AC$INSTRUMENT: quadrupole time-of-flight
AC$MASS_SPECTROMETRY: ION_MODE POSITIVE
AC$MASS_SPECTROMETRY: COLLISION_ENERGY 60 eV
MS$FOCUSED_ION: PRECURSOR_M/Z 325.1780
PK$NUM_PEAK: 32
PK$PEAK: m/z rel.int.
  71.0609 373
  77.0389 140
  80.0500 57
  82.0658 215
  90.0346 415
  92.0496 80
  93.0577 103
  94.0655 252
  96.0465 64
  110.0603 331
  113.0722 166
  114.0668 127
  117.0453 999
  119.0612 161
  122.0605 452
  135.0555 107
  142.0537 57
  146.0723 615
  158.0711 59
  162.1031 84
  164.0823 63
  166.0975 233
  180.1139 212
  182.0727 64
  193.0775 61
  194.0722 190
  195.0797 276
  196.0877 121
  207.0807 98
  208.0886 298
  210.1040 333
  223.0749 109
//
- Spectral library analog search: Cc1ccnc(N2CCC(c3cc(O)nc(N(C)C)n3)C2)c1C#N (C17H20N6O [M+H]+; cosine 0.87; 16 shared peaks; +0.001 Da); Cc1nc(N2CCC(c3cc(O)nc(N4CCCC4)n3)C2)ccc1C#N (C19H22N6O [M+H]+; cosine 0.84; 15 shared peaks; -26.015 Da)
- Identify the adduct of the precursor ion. [M+H]+
- Formulas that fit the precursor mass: C16H33ClS2 (-1.5 ppm), C17H20N6O (+2.7 ppm), C16H25ClN4O (-3.0 ppm), C15H30FO2PS (+5.9 ppm), C14H30ClN2O2P (-8.1 ppm); 35 CHNOPSFCl formulas within 10 ppm
- Predicted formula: C17H20N6O
- What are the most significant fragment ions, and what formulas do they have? 180.1139 C9H14N3O+, 166.0975 C8H12N3O+, 146.0723 C8H8N3+, 119.0612 C7H7N2+, 117.0453 C7H5N2+, 94.0655 C6H8N+, 90.0346 C6H4N+, 77.0389 C6H5+
- Substructure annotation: nitrile; pyridine; pyrrolidine; pyrimidine
- Compound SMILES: Cc1nc(N2CCC(c3cc(O)nc(N(C)C)n3)C2)ccc1C#N
